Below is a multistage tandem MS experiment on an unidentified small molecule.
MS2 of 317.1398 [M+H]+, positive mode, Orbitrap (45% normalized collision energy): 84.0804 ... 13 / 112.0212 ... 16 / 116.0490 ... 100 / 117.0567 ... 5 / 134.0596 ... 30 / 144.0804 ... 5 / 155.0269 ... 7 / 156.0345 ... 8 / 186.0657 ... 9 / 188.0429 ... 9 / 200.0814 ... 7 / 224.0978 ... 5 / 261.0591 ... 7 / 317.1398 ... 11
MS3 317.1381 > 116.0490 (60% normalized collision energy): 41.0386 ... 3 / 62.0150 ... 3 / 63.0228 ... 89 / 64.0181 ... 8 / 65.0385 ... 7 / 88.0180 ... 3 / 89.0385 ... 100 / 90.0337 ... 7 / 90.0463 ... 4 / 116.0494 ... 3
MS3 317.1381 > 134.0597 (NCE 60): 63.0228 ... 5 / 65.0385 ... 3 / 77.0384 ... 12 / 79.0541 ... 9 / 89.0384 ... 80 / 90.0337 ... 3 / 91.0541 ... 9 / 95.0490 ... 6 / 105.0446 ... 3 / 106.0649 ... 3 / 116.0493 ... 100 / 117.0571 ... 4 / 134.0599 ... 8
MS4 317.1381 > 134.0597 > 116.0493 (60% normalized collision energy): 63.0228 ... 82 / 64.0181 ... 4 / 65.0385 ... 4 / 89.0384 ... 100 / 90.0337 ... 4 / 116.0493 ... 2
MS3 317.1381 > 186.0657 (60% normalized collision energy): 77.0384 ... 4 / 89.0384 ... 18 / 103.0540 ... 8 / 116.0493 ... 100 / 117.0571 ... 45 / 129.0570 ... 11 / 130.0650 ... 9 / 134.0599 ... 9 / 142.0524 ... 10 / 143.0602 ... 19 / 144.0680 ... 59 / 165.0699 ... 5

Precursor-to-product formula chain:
C19H17N4O+ -(C11H11N3O)-> C8H6N+
C19H17N4O+ -(C9H9N)-> C10H8N3O+
{"formula": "C19H16N4O", "smiles": "N#Cc1ccccc1Cn1nc(C2CC2)n(-c2ccccc2)c1=O"}
